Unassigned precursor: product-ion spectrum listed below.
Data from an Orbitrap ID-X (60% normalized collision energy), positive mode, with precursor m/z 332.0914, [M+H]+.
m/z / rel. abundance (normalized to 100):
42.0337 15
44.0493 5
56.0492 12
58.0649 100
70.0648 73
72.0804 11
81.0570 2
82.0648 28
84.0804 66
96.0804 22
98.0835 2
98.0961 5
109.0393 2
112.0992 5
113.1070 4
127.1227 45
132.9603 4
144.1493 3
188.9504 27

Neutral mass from [M+H]+: 332.0914 - 1.0073 = 331.0841 Da.
Q: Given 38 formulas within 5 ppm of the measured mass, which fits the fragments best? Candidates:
C13H19ClN3O3P -3.4 ppm, 94%
C14H19Cl2N3O2 -4.0 ppm, 100%
C10H15Cl2N9 +4.2 ppm, 93%
C8H16F2N5O5P -4.8 ppm, 98%
With C14H19Cl2N3O2, the peak at m/z 132.9603 becomes C5H3Cl2+; with C8H16F2N5O5P it stays unassigned.
Formula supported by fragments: C14H19Cl2N3O2, -4.0 ppm, RDBE 6.
Identify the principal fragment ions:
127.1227 C7H15N2+, loss of C7H5Cl2NO2
84.0804 C5H10N+, loss of C9H10Cl2N2O2
82.0648 C5H8N+, loss of C9H12Cl2N2O2
70.0648 C4H8N+, loss of C10H12Cl2N2O2
58.0649 C3H8N+, loss of C11H12Cl2N2O2
Cleavage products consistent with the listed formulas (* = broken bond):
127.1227 *CC1CN(C)CCN1C
70.0648 *CCN(C)C*
What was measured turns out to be CN1CCN(C)C(CNC(=O)c2c(O)cc(Cl)cc2Cl)C1, i.e. C14H19Cl2N3O2.
Mirror-image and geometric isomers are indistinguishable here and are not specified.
